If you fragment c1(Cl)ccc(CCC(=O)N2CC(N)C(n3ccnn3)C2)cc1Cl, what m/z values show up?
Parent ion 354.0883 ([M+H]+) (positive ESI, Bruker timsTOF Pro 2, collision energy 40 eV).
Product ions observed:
68.0497 (15), 70.0401 (3), 83.0609 (4), 85.0763 (100), 126.1032 (2), 137.0164 (6), 158.9764 (10), 172.9928 (17)
Ion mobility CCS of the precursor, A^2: 171.3
